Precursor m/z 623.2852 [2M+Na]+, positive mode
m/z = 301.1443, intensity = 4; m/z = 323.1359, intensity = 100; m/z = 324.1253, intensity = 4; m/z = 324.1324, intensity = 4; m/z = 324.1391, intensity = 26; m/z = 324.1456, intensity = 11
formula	C17H20N2O3
instrument	Bruker timsTOF Pro 2
collision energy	20 eV
ccs	237.8
